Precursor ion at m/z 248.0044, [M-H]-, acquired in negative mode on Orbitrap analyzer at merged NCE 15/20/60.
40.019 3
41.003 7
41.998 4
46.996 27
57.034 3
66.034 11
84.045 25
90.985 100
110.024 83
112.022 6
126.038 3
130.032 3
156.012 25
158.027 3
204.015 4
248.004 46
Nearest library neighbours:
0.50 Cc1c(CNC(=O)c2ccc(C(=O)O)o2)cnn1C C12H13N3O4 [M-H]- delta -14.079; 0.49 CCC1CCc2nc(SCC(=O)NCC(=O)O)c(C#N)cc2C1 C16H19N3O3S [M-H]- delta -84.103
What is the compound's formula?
C8H11NO4S2
Note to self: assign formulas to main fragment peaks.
156.012 C6H6NO2S-; 112.022 C5H6NS-; 110.024 C5H4NO2-; 90.985 C2H3O2S-; 84.045 C4H6NO-; 66.034 C4H4N-; 46.996 CH3S-; 41.003 C2HO-
Based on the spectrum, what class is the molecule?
Organic acids and derivatives > Carboxylic acids and derivatives > Amino acids, peptides, and analogues
Q: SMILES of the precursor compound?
O=C(O)CSCC(=O)NC1CCSC1=O
Exam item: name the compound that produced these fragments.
Erdosteine
